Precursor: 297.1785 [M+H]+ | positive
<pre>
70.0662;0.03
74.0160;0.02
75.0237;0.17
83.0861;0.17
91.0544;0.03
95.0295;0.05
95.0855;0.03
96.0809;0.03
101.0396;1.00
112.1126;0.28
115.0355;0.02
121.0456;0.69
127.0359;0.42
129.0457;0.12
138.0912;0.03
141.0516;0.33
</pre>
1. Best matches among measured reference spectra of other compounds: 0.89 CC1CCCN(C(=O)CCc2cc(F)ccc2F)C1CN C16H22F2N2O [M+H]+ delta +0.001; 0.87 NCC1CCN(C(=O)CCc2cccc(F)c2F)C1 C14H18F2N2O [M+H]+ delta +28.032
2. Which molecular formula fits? C16H22F2N2O
3. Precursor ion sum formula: C16H23F2N2O+
4. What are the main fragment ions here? 141.0516 C8H7F2+, 138.0912 C8H12NO+, 127.0359 C7H5F2+, 112.1126 C7H14N+, 95.0295 C6H4F+, 91.0544 C7H7+, 83.0861 C6H11+
5. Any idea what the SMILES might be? CC1(C)CN(C(=O)CCc2cc(F)ccc2F)CCC1N
6. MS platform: Bruker timsTOF Pro 2
7. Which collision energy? 60 eV
8. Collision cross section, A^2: 164.8
